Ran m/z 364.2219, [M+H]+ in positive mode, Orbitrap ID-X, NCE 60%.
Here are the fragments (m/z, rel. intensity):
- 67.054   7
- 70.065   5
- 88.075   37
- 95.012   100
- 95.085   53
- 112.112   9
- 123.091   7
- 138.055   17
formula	C19H29N3O4
smiles	CC(NC(=O)c1ccoc1)C(=O)NCC1(N2CCOCC2)CCCCC1
